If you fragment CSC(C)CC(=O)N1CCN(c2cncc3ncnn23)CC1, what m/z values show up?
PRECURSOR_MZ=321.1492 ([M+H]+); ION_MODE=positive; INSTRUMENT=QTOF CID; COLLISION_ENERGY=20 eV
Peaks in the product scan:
SMALL PEAKS (below 5%) | 186.1040,206.1194
MID-SIZE PEAKS (5-30%) | 75.0271 [C3H7S+],89.0419 [C4H9S+],231.1017,273.1467 [C13H17N6O+]
BIG PEAKS (above 30% of base peak) | 205.1204 [C9H13N6+],321.1499 [C14H21N6OS+]
Ion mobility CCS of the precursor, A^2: 171.5
